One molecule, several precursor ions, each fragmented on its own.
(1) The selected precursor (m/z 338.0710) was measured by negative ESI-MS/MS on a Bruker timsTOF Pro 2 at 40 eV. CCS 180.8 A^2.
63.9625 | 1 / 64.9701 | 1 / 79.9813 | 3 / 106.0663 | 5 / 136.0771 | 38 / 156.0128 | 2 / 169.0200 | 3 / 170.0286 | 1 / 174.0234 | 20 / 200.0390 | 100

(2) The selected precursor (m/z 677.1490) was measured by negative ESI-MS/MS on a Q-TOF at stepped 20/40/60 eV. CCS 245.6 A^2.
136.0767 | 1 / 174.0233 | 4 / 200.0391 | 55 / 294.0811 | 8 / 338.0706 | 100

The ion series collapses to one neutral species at 339.0783 from 338.0710 as [M-H]-; 339.0781 from 677.1490 as [2M-H]-.
Formula: C15H17NO6S
Fragments: from the [M-H]- precursor, 200.0390 C8H10NO3S-; 174.0234 C6H8NO3S-; 169.0200 C7H7NO2S-; 79.9813 H2NO2S-
Smiles: O=S(=O)(NCc1ccoc1C)c1cc(COC)cc(C(=O)O)c1
